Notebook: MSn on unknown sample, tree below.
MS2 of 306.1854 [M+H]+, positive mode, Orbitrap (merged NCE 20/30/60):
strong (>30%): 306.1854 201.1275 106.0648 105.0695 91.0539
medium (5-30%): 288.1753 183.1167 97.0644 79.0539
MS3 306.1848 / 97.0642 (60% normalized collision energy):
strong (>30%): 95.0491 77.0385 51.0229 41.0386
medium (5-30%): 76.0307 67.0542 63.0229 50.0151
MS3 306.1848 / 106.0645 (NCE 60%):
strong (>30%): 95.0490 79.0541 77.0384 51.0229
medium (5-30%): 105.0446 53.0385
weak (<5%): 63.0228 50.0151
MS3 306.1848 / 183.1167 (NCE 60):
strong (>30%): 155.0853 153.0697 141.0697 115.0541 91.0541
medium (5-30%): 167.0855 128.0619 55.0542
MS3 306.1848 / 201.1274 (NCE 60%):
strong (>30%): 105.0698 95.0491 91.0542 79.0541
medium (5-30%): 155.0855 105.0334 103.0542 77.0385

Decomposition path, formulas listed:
C21H24NO+, minus C15H15N gives C6H9O+
C21H24NO+, minus C14H16O gives C7H8N+
C21H24NO+, minus C7H9NO gives C14H15+
C21H24NO+, minus C7H7N gives C14H17O+
Formula	C21H23NO
Smiles	CC12CCCC(=O)C1C(c1ccccc1)NC2c1ccccc1
Name	7a-methyl-1,3-diphenyloctahydro-4H-isoindol-4-one
